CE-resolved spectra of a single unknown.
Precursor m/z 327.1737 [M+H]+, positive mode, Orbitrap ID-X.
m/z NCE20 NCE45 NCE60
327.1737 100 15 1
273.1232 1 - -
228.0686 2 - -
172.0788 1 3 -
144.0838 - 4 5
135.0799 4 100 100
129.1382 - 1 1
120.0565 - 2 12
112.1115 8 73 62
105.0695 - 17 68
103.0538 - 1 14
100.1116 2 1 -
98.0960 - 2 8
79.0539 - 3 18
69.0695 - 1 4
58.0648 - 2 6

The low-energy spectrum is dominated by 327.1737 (C16H27N2O3S+), the high-energy spectrum by 135.0799 (C9H11O+).
Formula	C16H26N2O3S
Smiles	COc1ccc(CCS(=O)(=O)NCC2CCN(C)CC2)cc1
